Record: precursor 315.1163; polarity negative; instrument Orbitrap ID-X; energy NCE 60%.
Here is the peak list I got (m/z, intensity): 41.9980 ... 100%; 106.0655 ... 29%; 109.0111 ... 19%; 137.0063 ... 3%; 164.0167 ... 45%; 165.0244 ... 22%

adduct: [M-H]-
formula: C17H20N2O2S
fragments: 164.0167 C8H6NOS-; 106.0655 C7H8N-; 41.9980 CNO-
rdbe: 9
groups: alcohol; urea; thioether; benzene ring
smiles: CSc1ccc(C(O)CNC(=O)Nc2ccccc2C)cc1
